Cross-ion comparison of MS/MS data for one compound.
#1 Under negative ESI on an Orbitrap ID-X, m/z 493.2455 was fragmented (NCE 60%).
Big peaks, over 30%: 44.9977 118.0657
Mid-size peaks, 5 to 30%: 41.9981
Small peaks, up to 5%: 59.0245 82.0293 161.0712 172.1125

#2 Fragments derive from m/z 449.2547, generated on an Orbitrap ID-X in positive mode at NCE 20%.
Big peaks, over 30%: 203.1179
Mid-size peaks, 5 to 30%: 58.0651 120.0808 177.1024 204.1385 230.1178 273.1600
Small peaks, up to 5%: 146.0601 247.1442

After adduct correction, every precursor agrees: 448.2473 from 493.2455 as [M+HCOO]-; 448.2474 from 449.2547 as [M+H]+.
- From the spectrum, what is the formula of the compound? C26H32N4O3
- Fragment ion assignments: from the [M+H]+ precursor, 273.1600 C16H21N2O2+; 230.1178 C14H16NO2+; 203.1179 C12H15N2O+; 177.1024 C10H13N2O+; 120.0808 C8H10N+
- Deduced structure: CC(NC(=O)N1CC(c2ccccc2)C2COCCC21)c1ccc(NC(=O)NC2CC2)cc1
